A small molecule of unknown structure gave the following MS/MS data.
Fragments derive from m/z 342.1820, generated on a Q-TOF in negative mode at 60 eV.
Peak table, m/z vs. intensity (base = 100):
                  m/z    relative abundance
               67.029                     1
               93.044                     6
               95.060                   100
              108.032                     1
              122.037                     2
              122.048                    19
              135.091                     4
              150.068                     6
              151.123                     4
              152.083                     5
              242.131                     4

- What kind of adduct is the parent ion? [M-H]-
- Give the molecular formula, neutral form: C19H25N3O3
- Molecular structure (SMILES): CCc1c(C(=O)N(C)Cc2ccc(C(=O)O)cc2)cnn1C(C)(C)C
- Chemical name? 4-{[1-(1-tert-butyl-5-ethyl-1H-pyrazol-4-yl)-N-methylformamido]methyl}benzoic acid
